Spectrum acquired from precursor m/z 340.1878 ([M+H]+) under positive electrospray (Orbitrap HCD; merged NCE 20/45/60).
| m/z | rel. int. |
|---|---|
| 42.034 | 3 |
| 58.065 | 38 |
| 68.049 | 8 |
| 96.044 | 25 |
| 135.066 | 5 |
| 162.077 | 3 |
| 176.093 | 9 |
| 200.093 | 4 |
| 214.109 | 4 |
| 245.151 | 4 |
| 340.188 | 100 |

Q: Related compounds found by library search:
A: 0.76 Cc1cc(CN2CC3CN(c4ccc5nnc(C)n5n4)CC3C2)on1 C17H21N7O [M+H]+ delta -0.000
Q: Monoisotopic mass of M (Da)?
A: 339.1808
Q: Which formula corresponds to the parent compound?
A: C17H21N7O
Q: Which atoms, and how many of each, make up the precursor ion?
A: C17H22N7O+
Q: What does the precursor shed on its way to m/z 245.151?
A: C5H5NO
Q: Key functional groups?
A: tertiary amine, pyrrolidine, imidazole, pyrimidine
Q: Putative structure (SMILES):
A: Cc1cc(CN2CC3CN(c4ncnc5c4ncn5C)CC3C2)on1
